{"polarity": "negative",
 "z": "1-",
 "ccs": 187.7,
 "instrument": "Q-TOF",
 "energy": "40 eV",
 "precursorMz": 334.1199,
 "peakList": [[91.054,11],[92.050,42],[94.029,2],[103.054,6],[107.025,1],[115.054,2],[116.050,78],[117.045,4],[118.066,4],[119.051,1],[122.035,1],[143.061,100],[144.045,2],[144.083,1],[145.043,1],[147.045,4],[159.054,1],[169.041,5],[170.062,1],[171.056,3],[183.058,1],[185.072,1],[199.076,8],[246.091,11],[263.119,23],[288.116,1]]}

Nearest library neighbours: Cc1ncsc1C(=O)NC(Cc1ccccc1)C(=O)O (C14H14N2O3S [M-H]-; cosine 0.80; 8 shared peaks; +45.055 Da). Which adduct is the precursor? [M-H]-. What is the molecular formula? C19H17N3O3. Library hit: (2S)-3-phenyl-2-[(1-phenyl-1H-pyrazol-4-yl)formamido]propanoic acid. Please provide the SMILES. O=C(NC(Cc1ccccc1)C(=O)O)c1cnn(-c2ccccc2)c1.
